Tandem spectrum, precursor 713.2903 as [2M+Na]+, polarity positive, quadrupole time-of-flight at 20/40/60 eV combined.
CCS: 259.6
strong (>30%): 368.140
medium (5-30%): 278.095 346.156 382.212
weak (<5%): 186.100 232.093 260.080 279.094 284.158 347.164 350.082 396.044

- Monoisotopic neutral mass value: 345.1489
- Elemental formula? C18H20FN3O3
- Name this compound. 3-[(1-cyclopentyl-1H-pyrazol-5-yl)formamido]-2-(4-fluorophenyl)propanoic acid
- Structure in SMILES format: O=C(NCC(C(=O)O)c1ccc(F)cc1)c1ccnn1C1CCCC1
